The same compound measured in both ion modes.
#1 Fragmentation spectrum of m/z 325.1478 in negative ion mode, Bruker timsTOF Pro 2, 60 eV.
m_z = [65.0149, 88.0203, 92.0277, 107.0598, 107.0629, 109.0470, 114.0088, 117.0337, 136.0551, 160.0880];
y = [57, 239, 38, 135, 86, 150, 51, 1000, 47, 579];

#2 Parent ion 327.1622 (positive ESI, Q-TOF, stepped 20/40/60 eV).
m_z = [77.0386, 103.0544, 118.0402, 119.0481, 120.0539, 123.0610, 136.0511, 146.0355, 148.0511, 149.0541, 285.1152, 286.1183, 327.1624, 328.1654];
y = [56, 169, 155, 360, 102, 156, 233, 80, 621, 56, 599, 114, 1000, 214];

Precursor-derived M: 326.1551 from 325.1478 as [M-H]-; 326.1549 from 327.1622 as [M+H]+.
{"formula": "C18H19FN4O", "fragments": "from the [M-H]- precursor, 160.0880 C9H10N3-; 136.0551 C8H7FN-; 109.0470 C7H6F-", "smiles": "CC(C)n1ncc2cc(C(=O)NCCc3ccc(F)cc3)cnc21"}
